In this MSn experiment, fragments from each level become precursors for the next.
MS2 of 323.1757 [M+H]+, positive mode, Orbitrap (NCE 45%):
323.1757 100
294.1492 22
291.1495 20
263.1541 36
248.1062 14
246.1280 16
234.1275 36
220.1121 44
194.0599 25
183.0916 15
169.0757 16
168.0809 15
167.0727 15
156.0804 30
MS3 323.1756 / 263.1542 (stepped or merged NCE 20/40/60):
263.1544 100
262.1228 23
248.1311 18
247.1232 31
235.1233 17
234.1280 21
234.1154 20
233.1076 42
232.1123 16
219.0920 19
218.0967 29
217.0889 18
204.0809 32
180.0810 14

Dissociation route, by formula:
C20H23N2O2+, minus C2H4O2 gives C18H19N2+
formula	C20H22N2O2
class	Alkaloids and derivatives > Akuammilan and related alkaloids
smiles	C1(C(=O)OC)C2CC3C4=Nc5ccccc5C41CCN3CC2=CC
name	Strictamine
reported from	Vinca minor, Rhazya stricta and others
